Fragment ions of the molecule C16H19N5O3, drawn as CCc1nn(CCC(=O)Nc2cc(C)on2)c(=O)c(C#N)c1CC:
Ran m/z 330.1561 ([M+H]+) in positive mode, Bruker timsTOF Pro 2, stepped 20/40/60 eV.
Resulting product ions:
MAJOR (above 30% of base peak): 153.067 [C7H9N2O2+]; 178.098 [C9H12N3O+]; 232.109 [C12H14N3O2+] | MODERATE (5-30%): 99.056 [C4H7N2O+]; 111.056 [C5H7N2O+]; 135.056 [C7H7N2O+]; 163.075 | MINOR (below 5%): 108.045; 162.067 [C8H8N3O+]; 330.156 [C16H20N5O3+]
CCS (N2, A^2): 181.2
